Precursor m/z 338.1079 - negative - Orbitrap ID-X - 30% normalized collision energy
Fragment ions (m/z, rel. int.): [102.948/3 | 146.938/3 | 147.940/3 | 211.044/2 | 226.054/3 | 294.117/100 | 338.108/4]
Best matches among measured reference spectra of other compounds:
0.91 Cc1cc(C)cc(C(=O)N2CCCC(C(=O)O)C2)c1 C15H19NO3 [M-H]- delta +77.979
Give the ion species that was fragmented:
[M-H]-
Formulas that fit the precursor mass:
C11H16F3N5O4 (-0.8 ppm), C9H19ClFN9S (-1.5 ppm), C14H15F2N5O3 (+2.6 ppm), C16H21NO5S (+3.3 ppm); 32 CHNOPSFCl formulas within 5 ppm
Give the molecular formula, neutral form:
C16H21NO5S
Identify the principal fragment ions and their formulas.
294.117 C15H20NO3S-, 226.054 C10H12NO3S-
Best-matching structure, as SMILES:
CC1C(C(=O)O)CCN1S(=O)(=O)c1ccc2c(c1)CC(C)(C)O2
